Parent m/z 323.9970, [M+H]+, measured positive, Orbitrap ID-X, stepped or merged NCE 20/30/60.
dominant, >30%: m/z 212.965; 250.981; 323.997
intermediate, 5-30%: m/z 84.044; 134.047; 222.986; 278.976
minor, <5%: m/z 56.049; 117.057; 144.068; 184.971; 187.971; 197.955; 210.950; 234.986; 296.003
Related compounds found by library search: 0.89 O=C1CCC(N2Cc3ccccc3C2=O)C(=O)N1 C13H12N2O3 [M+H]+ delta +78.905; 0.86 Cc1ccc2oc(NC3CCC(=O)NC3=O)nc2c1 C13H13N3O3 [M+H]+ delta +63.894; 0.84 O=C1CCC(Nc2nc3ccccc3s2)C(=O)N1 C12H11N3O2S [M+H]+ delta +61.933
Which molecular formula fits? C12H10BrN3O3
Precursor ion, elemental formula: C12H11BrN3O3+
How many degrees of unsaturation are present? 9
Report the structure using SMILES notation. O=C1CCC(N2Cc3cc(Br)cnc3C2=O)C(=O)N1
